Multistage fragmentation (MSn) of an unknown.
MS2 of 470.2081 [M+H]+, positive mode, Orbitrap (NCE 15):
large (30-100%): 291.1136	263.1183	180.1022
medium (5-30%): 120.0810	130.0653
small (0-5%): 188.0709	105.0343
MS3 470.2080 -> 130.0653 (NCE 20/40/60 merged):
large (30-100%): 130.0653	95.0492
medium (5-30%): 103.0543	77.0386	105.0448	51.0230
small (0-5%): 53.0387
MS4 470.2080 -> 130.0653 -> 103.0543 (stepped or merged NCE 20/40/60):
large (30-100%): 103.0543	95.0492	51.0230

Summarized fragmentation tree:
C28H28N3O4+ -(C19H20N2O4)-> C9H8N+ -(CHN)-> C8H7+
Question: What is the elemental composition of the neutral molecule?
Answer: C28H27N3O4
Question: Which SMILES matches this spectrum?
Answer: COC(=O)C(Cc1ccccc1)NC(=O)C(Cc1c[nH]c2ccccc12)NC(=O)c1ccccc1
